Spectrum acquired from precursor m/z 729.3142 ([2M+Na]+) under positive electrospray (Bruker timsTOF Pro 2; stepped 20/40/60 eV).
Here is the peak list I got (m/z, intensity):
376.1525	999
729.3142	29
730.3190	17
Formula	C21H23NO4
Fragments	376.1525 C21H23NNaO4+
Rdbe	11
